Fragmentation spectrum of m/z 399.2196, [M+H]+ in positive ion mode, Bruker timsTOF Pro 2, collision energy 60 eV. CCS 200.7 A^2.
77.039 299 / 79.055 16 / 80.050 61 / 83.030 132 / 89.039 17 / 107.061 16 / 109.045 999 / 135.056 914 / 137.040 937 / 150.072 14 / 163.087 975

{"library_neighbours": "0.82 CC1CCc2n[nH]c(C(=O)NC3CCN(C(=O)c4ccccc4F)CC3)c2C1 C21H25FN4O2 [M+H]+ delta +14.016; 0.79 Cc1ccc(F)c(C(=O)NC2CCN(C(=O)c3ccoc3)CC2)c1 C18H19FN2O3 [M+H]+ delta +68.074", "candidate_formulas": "C13H30N6O8 (-0.5 ppm), C22H27FN4O2 (+1.3 ppm), C15H32F2N6S2 (+6.4 ppm), C17H34O10 (-7.2 ppm), C12H31N8O5P (-8.0 ppm); 70 CHNOPSFCl formulas within 10 ppm", "formula": "C22H27FN4O2", "fragments": "137.040 C8H6FO+; 135.056 C7H7N2O+; 109.045 C7H6F+", "diagnostic_ions": "109.045 = fluorobenzyl", "smiles": "CCn1nc(C(=O)N2CCC(N(C)C(=O)c3ccc(F)cc3C)C2)cc1C1CC1"}
